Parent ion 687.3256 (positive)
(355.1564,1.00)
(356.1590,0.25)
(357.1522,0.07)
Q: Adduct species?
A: [2M+Na]+
Q: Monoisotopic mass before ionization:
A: 332.1671
Q: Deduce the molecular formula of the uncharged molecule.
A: C17H24N4OS
Q: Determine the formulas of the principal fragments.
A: 355.1564 C17H24N4NaOS+
Q: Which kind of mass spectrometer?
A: Bruker timsTOF Pro 2
Q: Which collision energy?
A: 20 eV
Q: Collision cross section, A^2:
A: 248.6
